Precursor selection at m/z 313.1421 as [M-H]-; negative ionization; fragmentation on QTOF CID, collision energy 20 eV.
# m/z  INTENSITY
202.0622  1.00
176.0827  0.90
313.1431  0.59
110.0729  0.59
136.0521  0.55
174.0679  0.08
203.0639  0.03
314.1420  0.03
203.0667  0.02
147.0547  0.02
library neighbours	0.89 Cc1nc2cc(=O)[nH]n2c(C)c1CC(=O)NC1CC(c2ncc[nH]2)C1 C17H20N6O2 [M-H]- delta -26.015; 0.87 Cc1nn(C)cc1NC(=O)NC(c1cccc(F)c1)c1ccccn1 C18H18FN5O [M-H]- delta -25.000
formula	C15H18N6O2
smiles	Cc1nc2cc(=O)[nH]n2c(C)c1CC(=O)NCCc1ncc[nH]1
